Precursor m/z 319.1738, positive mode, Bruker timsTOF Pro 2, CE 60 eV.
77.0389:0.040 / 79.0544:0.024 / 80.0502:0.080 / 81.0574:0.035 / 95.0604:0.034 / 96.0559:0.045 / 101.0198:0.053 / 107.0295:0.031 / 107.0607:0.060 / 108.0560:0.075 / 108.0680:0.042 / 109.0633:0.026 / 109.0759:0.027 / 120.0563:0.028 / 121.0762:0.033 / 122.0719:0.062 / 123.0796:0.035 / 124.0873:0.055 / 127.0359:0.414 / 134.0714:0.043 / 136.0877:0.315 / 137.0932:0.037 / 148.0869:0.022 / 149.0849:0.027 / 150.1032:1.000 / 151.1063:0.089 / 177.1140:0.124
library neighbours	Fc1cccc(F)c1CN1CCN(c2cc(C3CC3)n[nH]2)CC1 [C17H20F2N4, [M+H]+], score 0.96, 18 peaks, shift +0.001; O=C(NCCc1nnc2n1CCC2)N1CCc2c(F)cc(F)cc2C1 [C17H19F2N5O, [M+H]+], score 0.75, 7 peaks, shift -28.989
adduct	[M+H]+
neutral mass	318.1656
candidate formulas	C12H18N10O (+0.1 ppm), C17H20F2N4 (+2.9 ppm), C11H22F4N4O2 (-4.3 ppm), C11H23ClN8O (-5.7 ppm), C13H26ClF3N2O (-6.5 ppm); 27 CHNOPSFCl formulas within 10 ppm
formula	C17H20F2N4
groups	tertiary amine; benzene ring; piperazine; pyrazole; aryl fluoride
smiles	Fc1ccc(CN2CCN(c3cc(C4CC4)n[nH]3)CC2)cc1F
name	1-(3-cyclopropyl-1H-pyrazol-5-yl)-4-[(3,4-difluorophenyl)methyl]piperazine
